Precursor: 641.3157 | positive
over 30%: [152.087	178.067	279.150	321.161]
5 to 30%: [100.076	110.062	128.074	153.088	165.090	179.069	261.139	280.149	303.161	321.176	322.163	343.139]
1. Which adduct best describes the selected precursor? [2M+H]+
2. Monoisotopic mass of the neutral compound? 320.1536
3. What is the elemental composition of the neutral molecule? C17H21FN2O3
4. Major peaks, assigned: 279.150 C15H20FN2O2+, 178.067 C10H9FNO+, 152.087 C9H11FN+
5. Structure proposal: N1(C(=O)C2(O)CCCN(C(C)=O)C2)CCc2cc(F)ccc2C1
6. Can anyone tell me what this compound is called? 1-[3-(6-fluoro-1,2,3,4-tetrahydroisoquinoline-2-carbonyl)-3-hydroxypiperidin-1-yl]ethan-1-one
7. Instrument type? Bruker timsTOF Pro 2
8. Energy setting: 60 eV
9. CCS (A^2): 233.0
